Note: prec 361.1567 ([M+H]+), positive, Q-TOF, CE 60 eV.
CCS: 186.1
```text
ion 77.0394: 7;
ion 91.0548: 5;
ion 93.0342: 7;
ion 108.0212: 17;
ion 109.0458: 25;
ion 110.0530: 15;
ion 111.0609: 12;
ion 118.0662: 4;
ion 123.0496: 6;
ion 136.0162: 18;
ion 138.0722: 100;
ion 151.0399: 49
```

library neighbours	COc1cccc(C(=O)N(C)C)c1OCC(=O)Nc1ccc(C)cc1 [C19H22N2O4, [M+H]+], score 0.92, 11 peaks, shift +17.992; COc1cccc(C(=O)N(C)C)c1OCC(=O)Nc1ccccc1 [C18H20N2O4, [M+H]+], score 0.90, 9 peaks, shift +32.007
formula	C19H21FN2O4
rdbe	10
groups	amide, methoxy, benzene ring, aryl fluoride
smiles	COc1cccc(C(=O)N(C)C)c1OCC(=O)Nc1ccc(C)c(F)c1
